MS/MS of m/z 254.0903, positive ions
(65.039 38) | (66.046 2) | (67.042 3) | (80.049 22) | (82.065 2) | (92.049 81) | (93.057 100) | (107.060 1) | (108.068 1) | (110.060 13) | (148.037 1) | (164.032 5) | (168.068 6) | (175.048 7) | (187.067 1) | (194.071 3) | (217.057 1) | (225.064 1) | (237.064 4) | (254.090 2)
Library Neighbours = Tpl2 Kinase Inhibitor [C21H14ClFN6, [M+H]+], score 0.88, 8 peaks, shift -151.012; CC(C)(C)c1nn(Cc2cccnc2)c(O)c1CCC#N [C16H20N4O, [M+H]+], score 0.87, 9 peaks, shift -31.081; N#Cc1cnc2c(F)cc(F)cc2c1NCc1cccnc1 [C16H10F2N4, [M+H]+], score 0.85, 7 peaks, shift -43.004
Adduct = [M+H]+
Candidate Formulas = C12H10F3N3 (+1.3 ppm), C7H8FN9O (-2.2 ppm), C9H11F4N3O (-3.2 ppm), C9H12ClN7 (-4.9 ppm); 8 CHNOPSFCl formulas within 5 ppm
Formula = C12H10F3N3
Fragments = 93.057 C6H7N+; 92.049 C6H6N+; 80.049 C5H6N+
Groups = pyridine; trifluoromethyl
Smiles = FC(F)(F)c1ccnc(NCc2cccnc2)c1
Instrument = Orbitrap ID-X
Collision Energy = NCE 60
